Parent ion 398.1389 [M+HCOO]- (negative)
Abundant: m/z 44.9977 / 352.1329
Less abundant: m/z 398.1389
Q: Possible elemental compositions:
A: C14H25F2N3OS2 (0.0 ppm), C16H23N3O4S (-0.7 ppm), C17H24FN3S2 (+3.2 ppm); 32 CHNOPSFCl formulas within 5 ppm
Q: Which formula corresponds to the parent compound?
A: C16H23N3O4S
Q: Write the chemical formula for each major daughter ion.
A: 352.1329 C16H22N3O4S-
Q: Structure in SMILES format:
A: N(Cc1ccc(S(C)(=O)=O)cc1)C(=O)NC(C)CN1CCCC1=O
Q: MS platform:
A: Orbitrap ID-X
Q: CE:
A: NCE 15%
